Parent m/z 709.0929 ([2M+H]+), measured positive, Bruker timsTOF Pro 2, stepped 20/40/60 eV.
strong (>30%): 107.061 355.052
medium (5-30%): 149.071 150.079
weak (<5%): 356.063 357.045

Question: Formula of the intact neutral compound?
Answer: C15H15ClN2O4S
Question: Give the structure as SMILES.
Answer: COc1cc(S(=O)(=O)Nc2ccc(NC(C)=O)cc2)ccc1Cl
